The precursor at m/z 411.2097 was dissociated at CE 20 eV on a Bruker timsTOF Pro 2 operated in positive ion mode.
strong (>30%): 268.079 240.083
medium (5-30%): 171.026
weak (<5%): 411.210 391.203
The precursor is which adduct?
[M+H]+
Neutral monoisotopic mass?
410.2017
Exercise: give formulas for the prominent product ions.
391.203 C21H28FN2O4+; 268.079 C13H12F2NO3+; 240.083 C12H12F2NO2+; 171.026 C8H5F2O2+
Suggest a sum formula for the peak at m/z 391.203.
C21H28FN2O4+
What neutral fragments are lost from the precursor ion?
FH (hydrogen fluoride) to 391.203
Write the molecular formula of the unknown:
C21H28F2N2O4
RDBE:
8
Which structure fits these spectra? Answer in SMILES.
O=C(C1CCCN1C(=O)c1ccccc1OC(F)F)N1CCC(CCCO)CC1
